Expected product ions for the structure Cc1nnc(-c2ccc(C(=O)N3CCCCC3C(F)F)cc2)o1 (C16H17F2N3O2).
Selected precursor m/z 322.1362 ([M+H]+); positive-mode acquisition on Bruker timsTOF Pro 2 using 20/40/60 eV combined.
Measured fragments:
[77.0385, 4] C6H5+
[90.0343, 31] C6H4N+
[105.0337, 3] C7H5O+
[118.0293, 13]
[146.0244, 22]
[159.0559, 8]
[187.0508, 48] C10H7N2O2+
[261.1042, 2]
[266.0988, 10]
[279.1299, 5]
[302.1302, 6] C16H17FN3O2+
[322.1367, 100] C16H18F2N3O2+
